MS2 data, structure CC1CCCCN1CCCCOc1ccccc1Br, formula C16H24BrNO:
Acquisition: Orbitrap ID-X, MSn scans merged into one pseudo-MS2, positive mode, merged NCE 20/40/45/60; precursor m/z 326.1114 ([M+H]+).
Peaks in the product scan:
mass = 55.054; 75.023; 76.031; 78.046; 84.081; 105.070; 112.112; 133.065; 140.143; 148.088; 154.159; 156.965; 184.960; 227.007; 326.112
Rel. Int. = 16; 3; 7; 11; 7; 7; 17; 11; 7; 13; 3; 7; 22; 3; 100
ann = C4H7+; C6H3+; C6H4+; C6H6+; C5H10N+; C8H9+; C7H14N+; C9H9O+; C9H18N+; C10H12O+; C10H20N+; C6H6Br+; C7H6BrO+; C10H12BrO+; C16H25BrNO+
